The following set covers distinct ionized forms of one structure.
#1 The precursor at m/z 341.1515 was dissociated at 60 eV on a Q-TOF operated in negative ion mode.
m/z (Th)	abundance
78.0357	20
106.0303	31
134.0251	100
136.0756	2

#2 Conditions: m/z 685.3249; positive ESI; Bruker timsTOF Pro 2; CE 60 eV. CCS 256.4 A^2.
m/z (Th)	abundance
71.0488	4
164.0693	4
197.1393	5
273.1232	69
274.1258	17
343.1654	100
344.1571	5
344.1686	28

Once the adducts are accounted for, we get 342.1588 from 341.1515 as [M-H]-; 342.1588 from 685.3249 as [2M+H]+.
FORMULA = C19H22N2O4
FRAGMENTS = from the [2M+H]+ precursor, 343.1654 C19H23N2O4+, 273.1232 C15H17N2O3+, 164.0693 C9H10NO2+, 71.0488 C4H7O+
SMILES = CCCc1cc(C(=O)Nc2ccc(OC3CCOC3)cc2)cc(=O)[nH]1
